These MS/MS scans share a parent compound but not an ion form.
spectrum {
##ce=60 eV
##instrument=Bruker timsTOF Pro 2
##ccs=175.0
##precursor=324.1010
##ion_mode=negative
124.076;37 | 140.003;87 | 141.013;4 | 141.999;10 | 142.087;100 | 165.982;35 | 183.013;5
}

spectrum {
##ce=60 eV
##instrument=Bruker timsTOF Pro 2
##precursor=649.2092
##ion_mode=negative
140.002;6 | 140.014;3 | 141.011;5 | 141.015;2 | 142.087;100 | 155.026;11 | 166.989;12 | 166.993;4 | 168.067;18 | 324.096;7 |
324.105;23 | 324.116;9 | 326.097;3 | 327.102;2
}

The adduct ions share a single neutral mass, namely 325.1083 from 324.1010 as [M-H]-, 325.1082 from 649.2092 as [2M-H]-.
{"formula": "C16H20ClNO4", "fragments": "from the [2M-H]- precursor, 168.067 C8H10NO3-, 166.989 C8H4ClO2-, 155.026 C8H8ClO-, 142.087 C7H12NO2-, 141.011 C7H6ClO-", "smiles": "COc1ccc(Cl)cc1CC(=O)NC1CCC(C(=O)O)CC1"}
